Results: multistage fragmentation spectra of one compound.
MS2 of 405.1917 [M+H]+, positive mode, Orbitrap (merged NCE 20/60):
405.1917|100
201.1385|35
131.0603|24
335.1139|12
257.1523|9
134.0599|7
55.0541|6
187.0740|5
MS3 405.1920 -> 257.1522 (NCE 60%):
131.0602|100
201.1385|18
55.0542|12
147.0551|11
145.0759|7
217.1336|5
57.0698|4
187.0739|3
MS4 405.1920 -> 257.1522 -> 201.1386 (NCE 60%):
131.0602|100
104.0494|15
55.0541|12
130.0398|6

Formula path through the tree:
C23H25N4O3+ -(C8H6NO2)-> C15H19N3O+
Formula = C23H24N4O3
Smiles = CC1CCN(c2ccc(-c3noc(CN4C(=O)COc5ccccc54)n3)cc2)CC1
Name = 4-({3-[4-(4-METHYLPIPERIDIN-1-YL)PHENYL]-1,2,4-OXADIAZOL-5-YL}METHYL)-3,4-DIHYDRO-2H-1,4-BENZOXAZIN-3-ONE
